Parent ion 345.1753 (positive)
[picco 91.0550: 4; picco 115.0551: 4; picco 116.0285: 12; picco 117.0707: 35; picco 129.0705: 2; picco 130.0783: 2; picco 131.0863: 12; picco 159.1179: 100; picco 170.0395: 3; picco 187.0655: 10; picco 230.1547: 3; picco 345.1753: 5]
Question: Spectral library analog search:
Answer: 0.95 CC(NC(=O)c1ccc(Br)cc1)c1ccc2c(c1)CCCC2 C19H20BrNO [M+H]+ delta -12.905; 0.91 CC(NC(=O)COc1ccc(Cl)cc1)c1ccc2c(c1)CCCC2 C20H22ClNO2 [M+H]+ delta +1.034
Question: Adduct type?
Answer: [M+H]+
Question: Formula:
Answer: C18H24N4OS
Question: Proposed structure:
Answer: Cc1nnc(SCCC(=O)NC(C)c2ccc3c(c2)CCCC3)[nH]1
Question: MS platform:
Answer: Bruker timsTOF Pro 2
Question: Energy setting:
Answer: stepped 20/40/60 eV
Question: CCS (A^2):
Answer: 178.9
